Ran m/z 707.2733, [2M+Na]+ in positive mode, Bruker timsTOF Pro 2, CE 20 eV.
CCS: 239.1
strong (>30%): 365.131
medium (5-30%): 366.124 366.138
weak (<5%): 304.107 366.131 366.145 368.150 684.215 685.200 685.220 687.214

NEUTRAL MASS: 342.1416
FORMULA: C14H17F3N6O
FRAGMENTS: 365.131 C14H17F3N6NaO+
